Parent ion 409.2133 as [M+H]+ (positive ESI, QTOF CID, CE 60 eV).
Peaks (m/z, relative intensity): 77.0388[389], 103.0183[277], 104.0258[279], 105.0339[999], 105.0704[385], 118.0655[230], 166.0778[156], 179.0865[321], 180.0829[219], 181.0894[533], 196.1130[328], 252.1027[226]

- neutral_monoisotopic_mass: 408.2049
- State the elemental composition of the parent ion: C24H29N2O4+
- What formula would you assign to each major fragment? 181.0894 C13H11N+; 105.0339 C7H5O+; 77.0388 C6H5+
- State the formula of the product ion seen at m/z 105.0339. C7H5O+
- Going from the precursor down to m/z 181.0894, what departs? C11H18NO4
- Informative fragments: 105.0339 = benzoyl; 77.0388 = phenyl
- Provide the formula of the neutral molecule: C24H28N2O4
- Count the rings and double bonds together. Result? 12
- Substructures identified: ester; amide; methoxy; benzene ring; pyrrolidine
- Molecular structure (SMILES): COC(=O)C1(C)CN(C(=O)c2ccc(C(=O)NCc3cccc(C)c3)cc2)CC1C
